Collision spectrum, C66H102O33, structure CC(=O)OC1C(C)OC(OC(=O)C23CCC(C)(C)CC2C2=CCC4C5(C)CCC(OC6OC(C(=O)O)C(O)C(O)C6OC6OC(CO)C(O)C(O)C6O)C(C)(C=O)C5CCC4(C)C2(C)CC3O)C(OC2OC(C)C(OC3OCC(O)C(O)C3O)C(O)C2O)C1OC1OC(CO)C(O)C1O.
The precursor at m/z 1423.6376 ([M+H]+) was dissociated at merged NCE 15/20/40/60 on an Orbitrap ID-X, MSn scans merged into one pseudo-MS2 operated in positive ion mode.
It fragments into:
Intense [> 30 %]:
189.0759	83.0491	111.0440	335.1345
Moderate [5–30 %]:
171.0651	317.1232	43.0179	321.1170
